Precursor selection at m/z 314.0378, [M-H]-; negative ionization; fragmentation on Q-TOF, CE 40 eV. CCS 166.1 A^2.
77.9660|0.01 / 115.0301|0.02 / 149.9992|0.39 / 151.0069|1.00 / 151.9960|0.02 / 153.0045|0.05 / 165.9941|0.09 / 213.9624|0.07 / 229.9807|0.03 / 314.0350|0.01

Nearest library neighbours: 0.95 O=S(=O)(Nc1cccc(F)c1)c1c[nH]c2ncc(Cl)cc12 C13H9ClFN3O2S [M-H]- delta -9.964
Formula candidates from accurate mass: C12H14ClN3O3S (+2.0 ppm), C14H12ClF2NO3 (-7.3 ppm), C9H18ClN3O3S2 (-8.7 ppm); 68 CHNOPSFCl formulas within 10 ppm
Formula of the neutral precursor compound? C12H14ClN3O3S
Structure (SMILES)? CC1(O)CC(NS(=O)(=O)c2c[nH]c3ncc(Cl)cc23)C1
